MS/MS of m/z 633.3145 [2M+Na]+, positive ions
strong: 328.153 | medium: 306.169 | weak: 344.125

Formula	C17H23NO4
Fragments	328.153 C17H23NNaO4+
Instrument	Bruker timsTOF Pro 2
Collision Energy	20/40/60 eV combined
Ccs	239.5
